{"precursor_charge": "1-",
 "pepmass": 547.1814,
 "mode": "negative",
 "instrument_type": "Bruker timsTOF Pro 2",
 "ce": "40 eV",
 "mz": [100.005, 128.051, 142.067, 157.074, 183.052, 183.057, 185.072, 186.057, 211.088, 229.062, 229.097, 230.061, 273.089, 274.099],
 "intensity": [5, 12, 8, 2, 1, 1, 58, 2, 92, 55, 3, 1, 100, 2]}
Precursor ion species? [2M-H]-. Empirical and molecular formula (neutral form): C14H14N2O4. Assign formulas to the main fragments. 273.089 C14H13N2O4-, 211.088 C13H11N2O-, 185.072 C11H9N2O-. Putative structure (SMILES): CC(O)C(NC(=O)c1cccc2cccnc12)C(=O)O.
